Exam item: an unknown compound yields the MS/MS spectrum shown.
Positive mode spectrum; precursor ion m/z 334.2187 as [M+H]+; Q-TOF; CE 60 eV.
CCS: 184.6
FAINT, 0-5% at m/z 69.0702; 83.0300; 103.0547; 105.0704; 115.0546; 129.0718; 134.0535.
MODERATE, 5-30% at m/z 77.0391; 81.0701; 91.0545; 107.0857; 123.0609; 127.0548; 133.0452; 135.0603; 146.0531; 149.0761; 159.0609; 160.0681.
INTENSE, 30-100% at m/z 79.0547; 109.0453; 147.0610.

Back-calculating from [M+H]+, 334.2187 - 1.0073 yields a neutral mass of 333.2114 Da.
Accurate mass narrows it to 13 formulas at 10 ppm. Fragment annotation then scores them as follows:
C20H28FNO2 +3.0 ppm, 94%
C13H25F2N7O +7.7 ppm, 78%
C15H26F3N5 -7.8 ppm, 77%
Formula C20H28FNO2 matches the most product ion signal (+3.0 ppm, 7 rings plus double bonds).
How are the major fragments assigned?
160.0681 C11H9F+, loss of C9H20NO2
147.0610 C10H8F+, loss of C10H21NO2
146.0531 C10H7F+, loss of C10H22NO2
127.0548 C10H7+, loss of C10H22FNO2
109.0453 C7H6F+, loss of C13H23NO2; fluorobenzyl
91.0545 C7H7+, loss of C13H22FNO2
81.0701 C6H9+, loss of C14H20FNO2
79.0547 C6H7+, loss of C14H22FNO2
77.0391 C6H5+, loss of C14H24FNO2; phenyl
Which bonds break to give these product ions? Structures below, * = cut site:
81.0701 *CC1CCCC1
79.0547 *c1cccc(*)c1
77.0391 *c1cccc(*)c1
The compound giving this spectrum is 3-cyclopentyl-N-{[4-(3-fluorophenyl)oxan-4-yl]methyl}propanamide, C20H28FNO2, SMILES O=C(CCC1CCCC1)NCC1(c2cccc(F)c2)CCOCC1.
